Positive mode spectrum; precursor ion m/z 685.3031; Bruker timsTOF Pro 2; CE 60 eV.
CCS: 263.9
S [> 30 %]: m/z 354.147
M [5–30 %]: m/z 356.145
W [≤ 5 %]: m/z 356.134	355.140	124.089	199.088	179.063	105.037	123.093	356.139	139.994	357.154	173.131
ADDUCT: [2M+Na]+
FORMULA: C14H25N3O4S
PRECURSOR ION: C28H50N6NaO8S2+
NAME: 1-{[1-(2-methoxyethyl)-1H-pyrazol-4-yl]sulfonyl}-6,6-dimethylazepan-4-ol
SMILES: C1C(O)CCN(S(=O)(=O)c2cnn(CCOC)c2)CC1(C)C
